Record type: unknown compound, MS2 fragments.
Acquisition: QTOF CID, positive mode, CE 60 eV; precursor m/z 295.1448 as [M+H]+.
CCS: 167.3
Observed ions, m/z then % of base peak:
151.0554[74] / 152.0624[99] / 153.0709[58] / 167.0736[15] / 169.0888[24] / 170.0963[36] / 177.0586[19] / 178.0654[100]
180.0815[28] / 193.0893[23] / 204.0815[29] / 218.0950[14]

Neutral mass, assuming [M+H]+: 295.1448 - 1.0073 = 294.1375 Da.
Within 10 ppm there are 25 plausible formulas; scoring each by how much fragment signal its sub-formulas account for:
C18H18N2O2 +2.4 ppm, 100%
C8H16F2N8O2 +3.7 ppm, 78%
C10H22N4O4S +4.6 ppm, 100%
C11H15FN8O +7.6 ppm, 100%
Result: C18H18N2O2 (+2.4 ppm, RDBE 11). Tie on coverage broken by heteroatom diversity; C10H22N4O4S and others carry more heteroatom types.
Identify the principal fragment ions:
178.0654 C13H8N+, loss of C5H11NO2
170.0963 C12H12N+, loss of C6H7NO2
153.0709 C12H9+, loss of C6H10N2O2
152.0624 C12H8+, loss of C6H11N2O2
151.0554 C12H7+, loss of C6H12N2O2
Candidate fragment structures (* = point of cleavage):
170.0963 *Nc1ccccc1-c1ccccc1
153.0709 *c1ccccc1-c1ccccc1
152.0624 *c1ccccc1-c1ccccc1
151.0554 *c1ccccc1-c1ccccc1
Result: N-{[1,1'-biphenyl]-2-yl}-6-oxopiperidine-3-carboxamide | C18H18N2O2 | O=C1CCC(C(=O)Nc2ccccc2-c2ccccc2)CN1
